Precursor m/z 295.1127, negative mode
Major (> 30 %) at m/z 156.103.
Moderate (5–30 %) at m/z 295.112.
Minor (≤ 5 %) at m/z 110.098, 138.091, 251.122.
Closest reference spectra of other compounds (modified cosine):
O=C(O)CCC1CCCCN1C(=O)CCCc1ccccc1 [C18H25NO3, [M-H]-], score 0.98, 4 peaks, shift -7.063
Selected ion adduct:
[M-H]-
Which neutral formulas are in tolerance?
C14H20N2O3S (+1.7 ppm), C12H22FO5P (+3.7 ppm), C12H25O4PS (-3.9 ppm), C9H21ClN6OS (+4.6 ppm), C10H19F2N4O2P (-4.7 ppm); 34 CHNOPSFCl formulas within 10 ppm
Which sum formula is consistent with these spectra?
C14H20N2O3S
The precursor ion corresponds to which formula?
C14H19N2O3S-
Deduced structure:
O=C(O)CCC1CCCCN1C(=O)CCc1nccs1
Instrument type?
Bruker timsTOF Pro 2
Which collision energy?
stepped 20/40/60 eV
CCS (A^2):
173.4
